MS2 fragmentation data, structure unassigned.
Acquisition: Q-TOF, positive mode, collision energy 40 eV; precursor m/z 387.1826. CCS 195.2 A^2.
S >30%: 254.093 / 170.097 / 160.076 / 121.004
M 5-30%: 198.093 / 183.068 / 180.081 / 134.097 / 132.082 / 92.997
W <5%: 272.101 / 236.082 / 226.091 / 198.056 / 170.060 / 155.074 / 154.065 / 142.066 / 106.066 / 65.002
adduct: [M+H]+
precursor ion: C23H23N4O2+
formula: C23H22N4O2
rdbe: 15
smiles: CC1Cc2ccccc2N1C(=O)c1cc(C(=O)N2c3ccccc3CC2C)[nH]n1
